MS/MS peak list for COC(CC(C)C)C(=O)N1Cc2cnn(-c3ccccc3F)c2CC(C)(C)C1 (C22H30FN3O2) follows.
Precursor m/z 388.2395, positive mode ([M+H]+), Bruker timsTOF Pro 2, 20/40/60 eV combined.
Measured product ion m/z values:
+++ (> 30 %) at m/z 189.083 388.240.
++ (5–30 %) at m/z 69.070 217.114 258.140 260.156.
+ (≤ 5 %) at m/z 101.096 162.072.
